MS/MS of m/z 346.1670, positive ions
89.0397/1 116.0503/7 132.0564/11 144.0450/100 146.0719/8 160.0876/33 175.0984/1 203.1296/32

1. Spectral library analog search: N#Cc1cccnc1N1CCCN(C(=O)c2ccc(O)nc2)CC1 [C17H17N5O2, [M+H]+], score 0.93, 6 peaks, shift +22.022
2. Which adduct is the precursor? [M+H]+
3. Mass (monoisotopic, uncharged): 345.1590
4. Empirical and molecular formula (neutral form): C20H19N5O
5. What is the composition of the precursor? C20H20N5O+
6. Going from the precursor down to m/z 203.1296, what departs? C9H5NO
7. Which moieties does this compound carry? amide; nitrile; benzene ring; pyridine; indole
8. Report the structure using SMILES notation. N#Cc1cccnc1N1CCCN(C(=O)c2c[nH]c3ccccc23)CC1
9. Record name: 2-[4-(1H-indole-3-carbonyl)-1,4-diazepan-1-yl]pyridine-3-carbonitrile
10. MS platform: Bruker timsTOF Pro 2
11. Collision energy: 40 eV
12. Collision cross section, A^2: 181.2
